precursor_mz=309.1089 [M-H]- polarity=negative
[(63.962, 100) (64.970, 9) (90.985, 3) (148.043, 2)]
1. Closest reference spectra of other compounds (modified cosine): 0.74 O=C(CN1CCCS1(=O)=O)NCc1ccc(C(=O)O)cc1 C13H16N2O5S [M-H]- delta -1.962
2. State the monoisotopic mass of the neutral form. 310.1163
3. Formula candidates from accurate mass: C12H20F2N2O3S (-0.3 ppm), C8H19FN8S2 (+1.2 ppm), C16H23O2PS (+1.7 ppm), C13H24FO3PS (-1.9 ppm), C14H21ClF2O3 (+4.7 ppm); 21 CHNOPSFCl formulas within 5 ppm
4. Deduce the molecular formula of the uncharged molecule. C12H20F2N2O3S
5. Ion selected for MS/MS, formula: C12H19F2N2O3S-
6. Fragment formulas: 64.970 HO2S-; 63.962 O2S-
7. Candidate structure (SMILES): O=C(NC1CCC(F)(F)CC1)N1CCCS(=O)(=O)CC1
8. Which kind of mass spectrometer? Orbitrap ID-X
9. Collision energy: NCE 60
